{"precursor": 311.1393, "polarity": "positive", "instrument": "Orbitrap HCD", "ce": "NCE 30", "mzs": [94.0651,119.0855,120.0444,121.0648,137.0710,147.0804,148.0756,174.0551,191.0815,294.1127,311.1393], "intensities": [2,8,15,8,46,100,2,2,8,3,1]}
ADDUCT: [M+H]+
FORMULA: C18H18N2O3
SMILES: Cc1ccc2c(c1)CCC(C(=O)Nc1ccc(C(N)=O)cc1)O2
